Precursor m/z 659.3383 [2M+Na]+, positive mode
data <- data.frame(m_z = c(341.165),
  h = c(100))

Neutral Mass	318.1744
Formula	C18H23FN2O2
Instrument	Bruker timsTOF Pro 2
Collision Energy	20 eV
Ccs	255.8
